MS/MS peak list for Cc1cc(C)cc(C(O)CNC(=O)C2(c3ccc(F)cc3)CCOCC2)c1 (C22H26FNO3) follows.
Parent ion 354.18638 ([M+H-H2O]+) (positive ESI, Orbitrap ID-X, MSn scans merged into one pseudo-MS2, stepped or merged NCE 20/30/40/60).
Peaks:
179.08648 : 100 C11H12FO+; 109.04459 : 55 C7H6F+; 149.07585 : 31 C10H10F+; 161.07587 : 23 C11H10F+; 121.04453 : 22 C8H6F+; 135.06020 : 21 C9H8F+; 146.05245 : 20 C10H7F+; 123.06013 : 20 C8H8F+; 83.02903 : 14; 148.11191 : 11 C10H14N+; 103.05398 : 9 C8H7+; 354.18710 : 7 C22H25FNO2+; 75.02282 : 7 C6H3+; 57.01344 : 7; 115.05406 : 6 C9H7+
